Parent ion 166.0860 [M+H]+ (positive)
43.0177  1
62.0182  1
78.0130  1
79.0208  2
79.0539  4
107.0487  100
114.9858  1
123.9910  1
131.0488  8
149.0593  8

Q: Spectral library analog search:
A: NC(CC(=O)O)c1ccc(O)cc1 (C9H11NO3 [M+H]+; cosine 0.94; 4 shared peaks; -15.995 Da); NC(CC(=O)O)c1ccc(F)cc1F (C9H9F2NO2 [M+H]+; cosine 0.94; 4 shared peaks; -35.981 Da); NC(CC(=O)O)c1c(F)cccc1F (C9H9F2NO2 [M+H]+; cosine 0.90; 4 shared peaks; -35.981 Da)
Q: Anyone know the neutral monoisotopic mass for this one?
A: 165.0790
Q: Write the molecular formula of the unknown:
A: C9H11NO2
Q: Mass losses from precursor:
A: H3N (ammonia) to 149.0593
Q: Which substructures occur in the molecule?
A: carboxylic acid, primary amine, benzene ring
Q: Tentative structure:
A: c1ccc(C(N)CC(=O)O)cc1
Q: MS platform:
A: Orbitrap ID-X
Q: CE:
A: 20% (normalized)
